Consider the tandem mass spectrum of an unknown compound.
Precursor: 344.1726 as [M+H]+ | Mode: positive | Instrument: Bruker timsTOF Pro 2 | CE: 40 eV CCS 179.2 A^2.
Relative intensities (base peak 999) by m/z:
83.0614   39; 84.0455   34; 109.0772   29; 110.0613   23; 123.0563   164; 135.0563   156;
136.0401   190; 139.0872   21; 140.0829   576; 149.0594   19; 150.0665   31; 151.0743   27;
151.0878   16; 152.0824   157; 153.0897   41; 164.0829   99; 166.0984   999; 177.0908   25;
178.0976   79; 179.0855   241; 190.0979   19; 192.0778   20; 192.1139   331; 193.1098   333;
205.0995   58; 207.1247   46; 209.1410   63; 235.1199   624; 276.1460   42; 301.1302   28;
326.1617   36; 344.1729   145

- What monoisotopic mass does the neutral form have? 343.1644
- What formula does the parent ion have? C17H22N5O3+
- Assign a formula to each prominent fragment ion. 235.1199 C11H15N4O2+, 166.0984 C8H12N3O+, 140.0829 C6H10N3O+
- Annotate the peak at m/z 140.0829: C6H10N3O+
- What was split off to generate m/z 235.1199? C6H7NO
- Give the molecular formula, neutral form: C17H21N5O3
- RDB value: 10
- Which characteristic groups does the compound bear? amide; methoxy; aniline nitrogen; piperazine; pyrimidine
- Give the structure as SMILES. COc1cc(C)nc(N2CCN(C(=O)c3cc(C4CC4)on3)CC2)n1
